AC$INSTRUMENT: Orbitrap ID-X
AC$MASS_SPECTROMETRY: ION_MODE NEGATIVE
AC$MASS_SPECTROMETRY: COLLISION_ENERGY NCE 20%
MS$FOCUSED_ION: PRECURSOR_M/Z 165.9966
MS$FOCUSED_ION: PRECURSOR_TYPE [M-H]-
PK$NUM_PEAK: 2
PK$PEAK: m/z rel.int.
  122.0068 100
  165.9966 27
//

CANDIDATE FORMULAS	C7H5NO2S (-1.3 ppm)
FORMULA	C7H5NO2S
PRECURSOR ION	C7H4NO2S-
FRAGMENTS	122.0068 C6H4NS-
GROUPS	carboxylic acid, thiophene
SMILES	O=C(O)c1cc2ccsc2[nH]1
